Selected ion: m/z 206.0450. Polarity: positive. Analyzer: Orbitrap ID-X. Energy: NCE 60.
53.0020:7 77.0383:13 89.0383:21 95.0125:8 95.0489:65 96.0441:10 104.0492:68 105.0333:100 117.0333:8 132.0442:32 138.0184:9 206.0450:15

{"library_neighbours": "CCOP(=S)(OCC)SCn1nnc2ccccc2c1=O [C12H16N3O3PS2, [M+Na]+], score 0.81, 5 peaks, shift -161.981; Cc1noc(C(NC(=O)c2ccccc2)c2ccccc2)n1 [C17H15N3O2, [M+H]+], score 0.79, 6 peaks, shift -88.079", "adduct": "[M+H]+", "formula": "C10H7NO4", "rdbe": "8", "smiles": "O=C(O)c1ccc(-c2ccco2)[nH]c1=O"}
